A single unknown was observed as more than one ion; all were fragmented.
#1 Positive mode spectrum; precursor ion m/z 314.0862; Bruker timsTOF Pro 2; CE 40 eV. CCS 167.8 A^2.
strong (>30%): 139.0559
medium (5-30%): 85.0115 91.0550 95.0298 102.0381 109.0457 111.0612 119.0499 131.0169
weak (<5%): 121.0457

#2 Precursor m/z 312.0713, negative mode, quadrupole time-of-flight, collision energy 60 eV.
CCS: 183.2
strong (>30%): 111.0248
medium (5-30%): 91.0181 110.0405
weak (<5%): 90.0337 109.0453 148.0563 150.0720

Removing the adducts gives 313.0789 from 314.0862 as [M+H]+, 313.0786 from 312.0713 as [M-H]-.
{"formula": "C14H16FNO4S", "fragments": "from the [M+H]+ precursor, 139.0559 C8H8FO+; 111.0612 C7H8F+; 109.0457 C7H6F+; 102.0381 C4H8NS+; 95.0298 C6H4F+", "smiles": "CC(Oc1cccc(F)c1)C(=O)NC1(C(=O)O)CCSC1"}
